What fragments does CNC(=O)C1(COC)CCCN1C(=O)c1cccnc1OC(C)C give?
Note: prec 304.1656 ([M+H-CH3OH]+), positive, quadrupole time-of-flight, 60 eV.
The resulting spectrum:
strong | 94.029; 122.024
medium | 66.035; 67.017; 82.065; 84.081; 100.076; 110.061
weak | 78.035; 108.044; 124.040; 135.056
Ion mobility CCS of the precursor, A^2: 167.5
